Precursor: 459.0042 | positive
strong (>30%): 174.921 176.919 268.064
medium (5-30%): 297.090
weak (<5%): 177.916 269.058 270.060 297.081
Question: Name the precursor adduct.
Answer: [M+H]+
Question: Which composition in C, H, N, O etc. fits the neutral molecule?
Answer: C17H19BrN2O4S2
Question: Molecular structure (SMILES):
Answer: Cc1ccc(C(=O)NCc2ccc(Br)s2)cc1S(=O)(=O)N1CCOCC1
Question: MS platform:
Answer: Bruker timsTOF Pro 2
Question: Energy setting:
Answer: 20 eV
Question: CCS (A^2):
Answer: 202.1
